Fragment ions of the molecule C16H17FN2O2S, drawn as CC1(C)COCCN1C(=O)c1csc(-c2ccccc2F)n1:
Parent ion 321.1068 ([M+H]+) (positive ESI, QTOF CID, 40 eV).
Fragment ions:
205.0236 100 C10H6FN2S+
206.0075 75 C10H5FNOS+
249.0495 22 C12H10FN2OS+
178.0122 14 C9H5FNS+
122.0406 6
134.0406 4
185.0171 3 C10H5N2S+
251.0464 2
Ion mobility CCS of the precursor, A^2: 172.2
